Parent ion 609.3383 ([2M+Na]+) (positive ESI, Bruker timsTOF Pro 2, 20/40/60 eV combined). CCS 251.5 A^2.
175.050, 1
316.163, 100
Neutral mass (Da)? 293.1739
Which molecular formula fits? C15H23N3O3
Which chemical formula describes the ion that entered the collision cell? C30H46N6NaO6+
Identify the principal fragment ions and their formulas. 316.163 C15H23N3NaO3+
Propose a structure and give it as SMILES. Cc1nc(CNC(=O)NC2CCOC(C3CC3)C2)oc1C
